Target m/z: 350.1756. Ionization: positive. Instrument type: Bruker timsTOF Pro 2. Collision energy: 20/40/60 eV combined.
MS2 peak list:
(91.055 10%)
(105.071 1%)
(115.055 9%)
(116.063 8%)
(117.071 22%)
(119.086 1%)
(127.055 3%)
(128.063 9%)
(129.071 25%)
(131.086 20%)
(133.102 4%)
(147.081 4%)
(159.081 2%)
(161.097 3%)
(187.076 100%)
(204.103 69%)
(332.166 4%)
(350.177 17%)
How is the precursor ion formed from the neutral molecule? [M+H]+
Empirical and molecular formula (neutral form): C22H23NO3
Candidate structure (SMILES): Cc1ccc(C)c2c(C)c(C(=O)NC3(CO)Cc4ccccc4C3)oc12
Any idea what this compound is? N-[2-(hydroxymethyl)-2,3-dihydro-1H-inden-2-yl]-3,4,7-trimethyl-1-benzofuran-2-carboxamide
